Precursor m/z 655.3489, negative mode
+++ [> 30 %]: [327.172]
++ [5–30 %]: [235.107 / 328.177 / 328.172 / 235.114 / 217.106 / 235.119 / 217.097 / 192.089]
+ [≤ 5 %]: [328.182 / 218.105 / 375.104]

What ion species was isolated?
[2M-H]-
Based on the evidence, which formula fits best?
C19H24N2O3
Fragment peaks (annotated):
327.172 C19H23N2O3-; 235.107 C12H15N2O3-; 217.097 C12H13N2O2-
Assigned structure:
CC(C)c1cc(C(=O)N(C)CC(O)Cc2ccccc2)cc(O)n1
Best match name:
2-hydroxy-N-(2-hydroxy-3-phenylpropyl)-N-methyl-6-(propan-2-yl)pyridine-4-carboxamide
Which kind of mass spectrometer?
Bruker timsTOF Pro 2
CE:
20/40/60 eV combined
Collision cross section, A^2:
256.8
